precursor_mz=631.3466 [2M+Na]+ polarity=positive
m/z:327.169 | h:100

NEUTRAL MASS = 304.1787
FORMULA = C17H24N2O3
PRECURSOR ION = C34H48N4NaO6+
INSTRUMENT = Bruker timsTOF Pro 2
COLLISION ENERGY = 40 eV
CCS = 253.0
